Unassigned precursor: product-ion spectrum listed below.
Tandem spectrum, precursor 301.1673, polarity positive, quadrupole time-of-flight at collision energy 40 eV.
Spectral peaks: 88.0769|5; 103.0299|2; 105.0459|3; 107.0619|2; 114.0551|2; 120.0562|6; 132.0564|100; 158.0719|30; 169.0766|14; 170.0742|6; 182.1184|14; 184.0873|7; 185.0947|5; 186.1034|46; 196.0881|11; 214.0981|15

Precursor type [M+H]+; M(neutral) = 301.1673 - 1.0073 = 300.1600 Da.
Note: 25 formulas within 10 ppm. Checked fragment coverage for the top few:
C14H25N2O3P -0.9 ppm, 54%
C16H20N4O2 +4.7 ppm, 98%
C11H18F2N8 -7.4 ppm, 58%
C9H17FN10O +9.8 ppm, 89%
Taking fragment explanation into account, C16H20N4O2 ranks highest (+4.7 ppm; RDBE 9).
The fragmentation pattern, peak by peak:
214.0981 C12H12N3O+, loss of morpholine (C4H9NO)
186.1034 C11H12N3+, loss of C5H9NO2
182.1184 C10H16NO2+, loss of C6H5N3
158.0719 C9H8N3+, loss of C7H13NO2
132.0564 C7H6N3+, loss of C9H15NO2
Structural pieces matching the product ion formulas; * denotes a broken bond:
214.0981 *C(=O)C1CCN(c2ncccc2C#N)CC1
186.1034 *C1CCN(c2ncccc2C#N)CC1
182.1184 *CCC(CC*)C(=O)N1CCOCC1
Result: 2-[4-(morpholine-4-carbonyl)piperidin-1-yl]pyridine-3-carbonitrile | C16H20N4O2 | N#Cc1cccnc1N1CCC(C(=O)N2CCOCC2)CC1
